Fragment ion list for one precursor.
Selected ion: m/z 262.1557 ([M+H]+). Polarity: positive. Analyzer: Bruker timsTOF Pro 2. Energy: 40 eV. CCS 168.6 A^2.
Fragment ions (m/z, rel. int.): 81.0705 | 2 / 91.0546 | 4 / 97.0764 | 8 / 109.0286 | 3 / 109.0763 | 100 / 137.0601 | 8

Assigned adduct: [M+H]+. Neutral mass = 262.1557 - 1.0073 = 261.1484 Da.
8 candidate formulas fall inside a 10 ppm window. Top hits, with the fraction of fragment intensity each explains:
C7H19N9S 0.0 ppm, 98%
C14H19N3O2 +2.7 ppm, 100%
C9H20ClN7 +5.9 ppm, 97%
C7H16FN9O +8.6 ppm, 100%
Rather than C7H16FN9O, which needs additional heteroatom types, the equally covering C14H19N3O2 is selected (+2.7 ppm, RDBE 7).
Fragment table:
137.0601 C8H9O2+, loss of C6H11N3
109.0763 C6H9N2+, loss of C8H11NO2
109.0286 C6H5O2+, loss of C8H15N3
97.0764 C5H9N2+, loss of C9H11NO2
91.0546 C7H7+, loss of C7H13N3O2
Fragment-to-structure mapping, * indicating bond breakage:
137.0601 *C(=O)c1occc1C(C)C
109.0763 *Cc1cnn(C)c1C
97.0764 *c1cnn(C)c1C
Assigned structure Cc1c(CNC(=O)c2occc2C(C)C)cnn1C; molecular formula C14H19N3O2.
